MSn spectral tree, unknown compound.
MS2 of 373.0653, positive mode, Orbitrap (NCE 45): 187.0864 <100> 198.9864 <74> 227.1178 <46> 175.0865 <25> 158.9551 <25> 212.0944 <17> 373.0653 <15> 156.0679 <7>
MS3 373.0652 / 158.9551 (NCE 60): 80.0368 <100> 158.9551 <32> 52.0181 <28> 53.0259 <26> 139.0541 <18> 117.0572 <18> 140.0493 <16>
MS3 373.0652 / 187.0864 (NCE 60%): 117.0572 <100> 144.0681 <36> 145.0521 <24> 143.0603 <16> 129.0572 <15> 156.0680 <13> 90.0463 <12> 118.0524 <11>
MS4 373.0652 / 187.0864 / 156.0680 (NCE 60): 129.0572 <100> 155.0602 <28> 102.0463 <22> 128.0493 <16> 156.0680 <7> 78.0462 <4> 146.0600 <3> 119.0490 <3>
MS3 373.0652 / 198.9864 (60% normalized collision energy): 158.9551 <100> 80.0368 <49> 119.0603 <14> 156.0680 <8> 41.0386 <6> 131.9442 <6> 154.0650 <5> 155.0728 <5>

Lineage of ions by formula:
C17H18BrN4O+, minus C13H14N2O gives C4H4BrN2+
C17H18BrN4O+, minus C6H7BrN2 gives C11H11N2O+, minus CH3O gives C10H8N2+
C17H18BrN4O+, minus C10H10N2O gives C7H8BrN2+
1. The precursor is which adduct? [M+H]+
2. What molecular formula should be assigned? C17H17BrN4O
3. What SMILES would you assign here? c1c(OC)ccc2nccc(N3CC(Cn4cc(Br)cn4)C3)c12
